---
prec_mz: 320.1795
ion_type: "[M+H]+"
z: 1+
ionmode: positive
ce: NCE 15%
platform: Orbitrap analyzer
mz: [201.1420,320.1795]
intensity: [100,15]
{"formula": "C17H25N3OS", "fragments": "201.1420 C10H21N2S+", "smiles": "O=C(Nc1ccccc1)N1CCCN(C2CCSCC2)CC1"}
